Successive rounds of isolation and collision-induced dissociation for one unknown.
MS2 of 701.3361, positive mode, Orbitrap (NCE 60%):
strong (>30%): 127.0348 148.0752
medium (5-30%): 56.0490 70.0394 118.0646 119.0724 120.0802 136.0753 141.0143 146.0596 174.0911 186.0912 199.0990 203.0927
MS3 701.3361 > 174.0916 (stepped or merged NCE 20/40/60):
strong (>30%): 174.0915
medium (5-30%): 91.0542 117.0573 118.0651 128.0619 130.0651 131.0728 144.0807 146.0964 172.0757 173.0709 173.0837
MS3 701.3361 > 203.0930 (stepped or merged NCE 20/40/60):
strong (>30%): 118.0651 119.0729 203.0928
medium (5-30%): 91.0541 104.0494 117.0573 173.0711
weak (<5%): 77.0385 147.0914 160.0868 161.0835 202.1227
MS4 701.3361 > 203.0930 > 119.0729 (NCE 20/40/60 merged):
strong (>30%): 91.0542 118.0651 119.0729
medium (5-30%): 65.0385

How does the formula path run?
C37H43F2N8O4+ -(C26H31F2N7O3)-> C11H12NO+
C37H43F2N8O4+ -(C27H32F2N4O3)-> C10H11N4O+ -(C2H2N3O)-> C8H9N+
{"adduct": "[M+H]+", "formula": "C37H42F2N8O4", "class": "Organoheterocyclic compounds > Diazinanes > Piperazines", "name": "Posaconazole", "smiles": "CCC(C(C)O)n1ncn(-c2ccc(N3CCN(c4ccc(OCC5COC(Cn6cncn6)(c6ccc(F)cc6F)C5)cc4)CC3)cc2)c1=O"}
